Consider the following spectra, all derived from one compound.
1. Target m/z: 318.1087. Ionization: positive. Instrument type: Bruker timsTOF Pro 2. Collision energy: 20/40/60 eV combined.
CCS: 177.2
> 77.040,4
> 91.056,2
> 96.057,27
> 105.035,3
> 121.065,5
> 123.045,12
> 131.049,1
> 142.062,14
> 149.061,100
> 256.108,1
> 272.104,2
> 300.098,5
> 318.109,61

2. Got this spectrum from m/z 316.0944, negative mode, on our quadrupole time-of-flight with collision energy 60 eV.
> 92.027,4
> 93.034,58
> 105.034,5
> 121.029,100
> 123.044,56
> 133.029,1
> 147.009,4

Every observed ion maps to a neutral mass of 317.1014 from 318.1087 as [M+H]+, 317.1017 from 316.0944 as [M-H]-.
{"formula": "C15H15N3O5", "fragments": "from the [M+H]+ precursor, 300.098 C15H14N3O4+; 149.061 C9H9O2+; 142.062 C5H8N3O2+; 123.045 C7H7O2+; 96.057 C4H6N3+", "smiles": "c12cc(CC(=O)Nc3ccn(CC(=O)O)n3)ccc1OCCO2"}
